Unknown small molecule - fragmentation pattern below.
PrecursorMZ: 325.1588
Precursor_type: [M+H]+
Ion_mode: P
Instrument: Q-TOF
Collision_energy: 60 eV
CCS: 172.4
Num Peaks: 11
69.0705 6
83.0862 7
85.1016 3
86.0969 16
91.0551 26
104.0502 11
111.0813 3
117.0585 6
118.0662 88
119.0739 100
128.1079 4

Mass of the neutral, [M+H]+ basis: 325.1588 - 1.0073 = 324.1515 Da
39 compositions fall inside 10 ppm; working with C16H24N2O3S (+2.3 ppm; RDBE 6).
Can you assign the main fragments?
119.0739 C8H9N+, loss of C8H16NO3S
118.0662 C8H8N+, loss of C8H17NO3S
117.0585 C8H7N+, loss of C8H18NO3S
91.0551 C7H7+, loss of C9H18N2O3S; benzyl/tropylium
86.0969 C5H12N+, loss of C11H13NO3S
83.0862 C6H11+, loss of C10H14N2O3S
69.0705 C5H9+, loss of C11H16N2O3S
We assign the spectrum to 3-cyclopropyl-N-[1-(2-methanesulfonamidophenyl)ethyl]butanamide, formula C16H24N2O3S, SMILES CC(NC(=O)CC(C)C1CC1)c1ccccc1NS(C)(=O)=O.
